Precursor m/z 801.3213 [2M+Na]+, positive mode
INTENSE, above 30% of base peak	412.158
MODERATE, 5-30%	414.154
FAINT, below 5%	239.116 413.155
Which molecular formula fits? C21H25ClFN3O
Which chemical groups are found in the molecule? amide; benzene ring; pyrazole; aryl fluoride; aryl chloride
Propose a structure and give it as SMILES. CC(C)n1nccc1C12CCC(C1)C2C(=O)N(C)Cc1ccc(F)cc1Cl
MS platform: Bruker timsTOF Pro 2
Collision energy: 40 eV
Collision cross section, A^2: 267.6
